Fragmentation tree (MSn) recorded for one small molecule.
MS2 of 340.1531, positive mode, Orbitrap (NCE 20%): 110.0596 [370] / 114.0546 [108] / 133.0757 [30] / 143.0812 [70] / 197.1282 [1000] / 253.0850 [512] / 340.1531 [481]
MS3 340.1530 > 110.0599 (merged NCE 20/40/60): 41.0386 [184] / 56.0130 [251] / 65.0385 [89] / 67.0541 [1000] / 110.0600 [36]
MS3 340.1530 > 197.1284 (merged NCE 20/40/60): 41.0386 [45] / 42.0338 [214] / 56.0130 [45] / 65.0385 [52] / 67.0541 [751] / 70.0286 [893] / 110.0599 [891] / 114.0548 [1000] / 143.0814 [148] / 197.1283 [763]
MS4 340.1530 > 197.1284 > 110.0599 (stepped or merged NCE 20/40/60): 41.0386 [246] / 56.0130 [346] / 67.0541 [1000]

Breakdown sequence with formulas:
C15H23ClN5O2+ -(C9H15ClN4O)-> C6H8NO+
C15H23ClN5O2+ -(C5H6ClN3)-> C10H17N2O2+ -(C4H9NO)-> C6H8NO+
Adduct: [M+H]+
Formula: C15H22ClN5O2
Smiles: CN(c1ncc(Cl)cn1)C1CCN(C(=O)N2CCOCC2)CC1
